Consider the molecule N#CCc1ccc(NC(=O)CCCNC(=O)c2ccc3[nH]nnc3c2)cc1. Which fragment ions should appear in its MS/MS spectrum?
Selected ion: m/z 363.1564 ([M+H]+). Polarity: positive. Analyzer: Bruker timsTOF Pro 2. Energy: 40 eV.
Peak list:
big peaks [> 30 %]: 118.0295, 146.0356
mid-size peaks [5–30 %]: 90.0348, 200.1187, 201.1029
small peaks [≤ 5 %]: 159.0564
CCS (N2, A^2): 180.1
